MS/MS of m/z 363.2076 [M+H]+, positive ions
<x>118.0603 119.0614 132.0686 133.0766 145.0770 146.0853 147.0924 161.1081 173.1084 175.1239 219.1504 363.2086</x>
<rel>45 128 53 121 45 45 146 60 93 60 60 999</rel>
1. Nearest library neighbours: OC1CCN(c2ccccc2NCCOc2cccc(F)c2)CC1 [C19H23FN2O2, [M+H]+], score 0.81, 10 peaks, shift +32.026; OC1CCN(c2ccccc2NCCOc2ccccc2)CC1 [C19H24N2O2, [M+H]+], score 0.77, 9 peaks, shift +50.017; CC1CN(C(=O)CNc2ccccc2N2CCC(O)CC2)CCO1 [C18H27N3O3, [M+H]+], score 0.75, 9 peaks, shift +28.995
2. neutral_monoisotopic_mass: 362.1994
3. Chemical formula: C23H26N2O2
4. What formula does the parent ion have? C23H27N2O2+
5. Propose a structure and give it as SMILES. c1cc(OCCNc2ccccc2N2CCC(O)CC2)cc2ccccc12
6. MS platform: Bruker timsTOF Pro 2
7. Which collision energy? stepped 20/40/60 eV
8. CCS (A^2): 186.8
